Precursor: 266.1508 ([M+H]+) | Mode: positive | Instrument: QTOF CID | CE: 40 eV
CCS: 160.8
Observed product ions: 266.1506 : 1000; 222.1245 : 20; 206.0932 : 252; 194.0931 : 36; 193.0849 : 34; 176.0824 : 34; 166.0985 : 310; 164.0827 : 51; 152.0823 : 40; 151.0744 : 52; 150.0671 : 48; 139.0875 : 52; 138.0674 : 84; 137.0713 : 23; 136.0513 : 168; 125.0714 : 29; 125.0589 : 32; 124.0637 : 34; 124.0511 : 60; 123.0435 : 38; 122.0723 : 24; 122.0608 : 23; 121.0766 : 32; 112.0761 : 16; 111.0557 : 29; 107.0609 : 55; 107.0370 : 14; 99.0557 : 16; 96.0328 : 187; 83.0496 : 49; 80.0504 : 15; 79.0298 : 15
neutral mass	265.1426
precursor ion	C13H20N3O3+
fragments	206.0932 C10H12N3O2+; 166.0985 C8H12N3O+; 96.0328 C4H4N2O+
formula	C13H19N3O3
rdbe	6
groups	methoxy; aniline nitrogen; morpholine; pyrimidine
smiles	COc1cc(N2CC(C)OC3(CCOC3)C2)ncn1
